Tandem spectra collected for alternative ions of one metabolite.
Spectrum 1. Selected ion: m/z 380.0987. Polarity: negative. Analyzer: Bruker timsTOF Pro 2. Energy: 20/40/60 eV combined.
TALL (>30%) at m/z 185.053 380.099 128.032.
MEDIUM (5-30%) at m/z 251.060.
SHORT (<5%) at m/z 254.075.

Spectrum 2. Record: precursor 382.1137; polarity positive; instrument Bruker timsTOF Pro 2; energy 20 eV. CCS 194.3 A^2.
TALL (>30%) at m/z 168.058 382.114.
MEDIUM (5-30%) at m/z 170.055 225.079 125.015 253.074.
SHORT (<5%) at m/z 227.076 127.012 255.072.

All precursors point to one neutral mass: 381.1060 from 380.0987 as [M-H]-; 381.1064 from 382.1137 as [M+H]+.
Q: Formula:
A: C18H18ClF2N3O2
Q: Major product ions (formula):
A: from the [M-H]- precursor, 185.053 C8H7F2N2O-, 128.032 C6H4F2N-
Q: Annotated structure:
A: CN(CC(=O)NCC(=O)Nc1ccc(F)c(F)c1)Cc1cccc(Cl)c1
